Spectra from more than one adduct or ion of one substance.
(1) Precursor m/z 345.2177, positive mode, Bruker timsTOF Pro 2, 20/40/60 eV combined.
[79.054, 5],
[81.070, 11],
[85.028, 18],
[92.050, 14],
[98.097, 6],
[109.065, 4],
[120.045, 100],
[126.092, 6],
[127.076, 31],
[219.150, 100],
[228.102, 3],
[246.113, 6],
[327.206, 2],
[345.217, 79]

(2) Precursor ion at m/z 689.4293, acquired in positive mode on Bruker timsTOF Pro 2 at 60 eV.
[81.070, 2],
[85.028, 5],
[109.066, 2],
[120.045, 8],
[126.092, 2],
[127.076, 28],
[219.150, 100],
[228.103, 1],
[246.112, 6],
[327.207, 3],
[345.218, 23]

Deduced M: 344.2104 from 345.2177 as [M+H]+; 344.2110 from 689.4293 as [2M+H]+.
formula	C20H28N2O3
fragments	from the [M+H]+ precursor, 219.150 C13H19N2O+; 127.076 C7H11O2+; 120.045 C7H6NO+; 92.050 C6H6N+; 85.028 C4H5O2+
smiles	O=C(CCC1CCCO1)Nc1ccc(C(=O)N2CCCCCC2)cc1
